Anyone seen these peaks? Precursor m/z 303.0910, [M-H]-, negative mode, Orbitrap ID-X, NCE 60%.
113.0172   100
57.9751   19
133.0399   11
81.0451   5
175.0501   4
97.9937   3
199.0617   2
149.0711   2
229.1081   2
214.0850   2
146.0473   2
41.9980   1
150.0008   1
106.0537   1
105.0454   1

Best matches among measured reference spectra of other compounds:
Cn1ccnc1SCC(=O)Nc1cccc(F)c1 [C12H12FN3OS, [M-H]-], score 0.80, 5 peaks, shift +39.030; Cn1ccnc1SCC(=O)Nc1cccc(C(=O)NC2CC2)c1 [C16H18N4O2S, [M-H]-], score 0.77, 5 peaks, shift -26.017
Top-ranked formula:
C14H16N4O2S
Enter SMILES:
CC(=O)Nc1ccc(NC(=O)CSc2nccn2C)cc1
